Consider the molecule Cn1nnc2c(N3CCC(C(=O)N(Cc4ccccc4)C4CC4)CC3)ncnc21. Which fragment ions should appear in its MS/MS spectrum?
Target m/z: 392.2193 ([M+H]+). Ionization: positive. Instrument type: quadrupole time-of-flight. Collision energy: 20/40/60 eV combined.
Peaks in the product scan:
91.055 / 50
108.056 / 3
131.061 / 4
135.067 / 5
148.113 / 9
158.071 / 9
159.070 / 4
161.084 / 6
163.073 / 25
173.083 / 6
174.090 / 5
189.114 / 3
217.120 / 58
245.115 / 39
300.158 / 5
392.220 / 100
